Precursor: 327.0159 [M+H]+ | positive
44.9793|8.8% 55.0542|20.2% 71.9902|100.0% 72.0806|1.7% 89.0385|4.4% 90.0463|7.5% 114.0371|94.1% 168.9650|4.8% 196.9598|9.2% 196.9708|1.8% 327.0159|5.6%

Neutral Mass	326.0088
Formula	C13H15BrN2OS
Precursor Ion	C13H16BrN2OS+
Fragments	114.0371 C5H8NS+; 71.9902 C2H2NS+; 55.0542 C4H7+
Rdbe	7
Smiles	Cc1ccc(C(=O)NC(=S)N2CCCC2)cc1Br
Instrument	Orbitrap ID-X, MSn scans merged into one pseudo-MS2
Collision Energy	NCE 20/30/40/60 merged
